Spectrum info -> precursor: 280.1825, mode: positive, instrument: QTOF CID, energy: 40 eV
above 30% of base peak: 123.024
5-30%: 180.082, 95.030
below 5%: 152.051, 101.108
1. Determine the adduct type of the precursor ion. [M+H]+
2. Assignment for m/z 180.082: C10H11FNO+
3. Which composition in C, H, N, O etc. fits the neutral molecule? C15H22FN3O
4. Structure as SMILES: Fc1cccc(C(=O)NCCCN2CCN(C)CC2)c1
